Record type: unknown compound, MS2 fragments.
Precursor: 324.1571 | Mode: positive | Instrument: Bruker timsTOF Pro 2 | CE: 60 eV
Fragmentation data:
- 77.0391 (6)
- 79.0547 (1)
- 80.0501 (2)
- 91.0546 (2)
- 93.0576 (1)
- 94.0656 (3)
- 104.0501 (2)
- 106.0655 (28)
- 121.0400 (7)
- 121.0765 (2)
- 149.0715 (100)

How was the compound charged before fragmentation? [M+H]+
MolecularFormula: C16H17N7O
Proposed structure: O=C(Nc1ccc(Cc2nnn[nH]2)cc1)c1[nH]nc2c1CCCC2
